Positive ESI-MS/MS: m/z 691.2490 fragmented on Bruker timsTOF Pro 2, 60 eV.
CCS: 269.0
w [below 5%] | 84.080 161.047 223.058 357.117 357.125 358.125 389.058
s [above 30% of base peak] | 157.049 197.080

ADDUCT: [2M+Na]+
NEUTRAL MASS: 334.1291
FORMULA: C16H14N8O
SMILES: O=C(NCc1nncn1-c1ccccc1)Nc1nc2ccccn2n1
